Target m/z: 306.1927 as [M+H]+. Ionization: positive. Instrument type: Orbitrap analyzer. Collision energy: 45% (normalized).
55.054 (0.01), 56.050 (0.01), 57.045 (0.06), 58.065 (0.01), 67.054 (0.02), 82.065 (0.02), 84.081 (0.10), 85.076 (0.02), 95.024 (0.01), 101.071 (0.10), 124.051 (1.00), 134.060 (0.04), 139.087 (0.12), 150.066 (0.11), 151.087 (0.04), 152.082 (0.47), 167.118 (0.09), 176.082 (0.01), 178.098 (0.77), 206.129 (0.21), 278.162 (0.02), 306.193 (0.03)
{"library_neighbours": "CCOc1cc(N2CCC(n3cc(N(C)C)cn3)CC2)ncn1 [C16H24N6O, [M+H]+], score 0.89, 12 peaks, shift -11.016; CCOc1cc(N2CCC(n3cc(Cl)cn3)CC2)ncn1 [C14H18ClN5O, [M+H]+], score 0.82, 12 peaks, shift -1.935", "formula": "C15H23N5O2", "diagnostic_ions": "84.081 = tetrahydropyridinium (piperidine type)", "smiles": "CCOc1cc(N2CCC(N3CCCNC3=O)CC2)ncn1"}
